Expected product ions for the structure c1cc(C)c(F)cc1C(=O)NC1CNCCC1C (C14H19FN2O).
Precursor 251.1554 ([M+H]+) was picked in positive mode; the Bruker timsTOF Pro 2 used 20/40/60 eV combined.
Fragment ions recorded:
83.030 93
98.097 548
109.046 374
137.041 434
234.130 321
251.156 999
Ion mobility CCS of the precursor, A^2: 159.6
